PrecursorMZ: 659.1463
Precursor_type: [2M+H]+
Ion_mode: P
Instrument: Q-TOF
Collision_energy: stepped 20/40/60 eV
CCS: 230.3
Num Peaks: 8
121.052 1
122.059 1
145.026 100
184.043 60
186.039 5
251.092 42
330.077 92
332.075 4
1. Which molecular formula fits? C15H14F3NO2S
2. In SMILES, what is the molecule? Cc1ccc(NCc2cc(F)c(F)c(F)c2)cc1S(C)(=O)=O
3. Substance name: 3-methanesulfonyl-4-methyl-N-[(3,4,5-trifluorophenyl)methyl]aniline
